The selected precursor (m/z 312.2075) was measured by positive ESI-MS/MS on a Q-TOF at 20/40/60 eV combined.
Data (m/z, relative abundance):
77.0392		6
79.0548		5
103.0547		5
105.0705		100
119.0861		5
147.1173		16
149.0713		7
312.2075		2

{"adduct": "[M+H]+", "neutral_mass": "311.1998", "formula": "C19H25N3O", "name": "5-cyclopropyl-1-methyl-N-{[2-(2-methylpropyl)phenyl]methyl}-1H-pyrazole-3-carboxamide", "smiles": "CC(C)Cc1ccccc1CNC(=O)c1cc(C2CC2)n(C)n1"}
